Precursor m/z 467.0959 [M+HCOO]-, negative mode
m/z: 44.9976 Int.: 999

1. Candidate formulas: C19H22N2O5S2 (+1.6 ppm), C14H15ClN10O4 (+2.5 ppm), C18H18F4O7 (-2.8 ppm), C13H24FO12P (-2.9 ppm), C13H23N6O4PS2 (+4.1 ppm); 126 CHNOPSFCl formulas within 5 ppm
2. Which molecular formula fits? C19H22N2O5S2
3. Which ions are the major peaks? 44.9976 CHO2-
4. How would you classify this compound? Piperidinecarboxylic acids and derivatives
5. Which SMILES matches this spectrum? COC(=O)c1scc(-c2ccc(C)cc2)c1S(=O)(=O)N1CCC(C(N)=O)CC1
6. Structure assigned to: methyl 3-[(4-carbamoylpiperidin-1-yl)sulfonyl]-4-(4-methylphenyl)thiophene-2-carboxylate
7. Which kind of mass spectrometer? Orbitrap ID-X
8. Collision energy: NCE 60%
